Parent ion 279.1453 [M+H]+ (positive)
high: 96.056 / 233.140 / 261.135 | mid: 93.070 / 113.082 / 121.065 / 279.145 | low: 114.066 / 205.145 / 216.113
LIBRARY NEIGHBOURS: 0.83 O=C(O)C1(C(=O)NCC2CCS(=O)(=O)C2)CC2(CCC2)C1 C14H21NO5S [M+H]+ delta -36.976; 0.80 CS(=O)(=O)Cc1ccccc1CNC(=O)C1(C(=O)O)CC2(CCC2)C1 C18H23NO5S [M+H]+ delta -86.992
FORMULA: C13H18N4O3
PRECURSOR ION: C13H19N4O3+
NEUTRAL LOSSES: H2O (water) to 261.135; CH2O2 (formic acid (or H2O + CO)) to 233.140
GROUPS: carboxylic acid; amide
SMILES: Cn1ncc(CNC(=O)C2(C(=O)O)CC3(CCC3)C2)n1
INSTRUMENT: Orbitrap ID-X
COLLISION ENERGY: NCE 15%
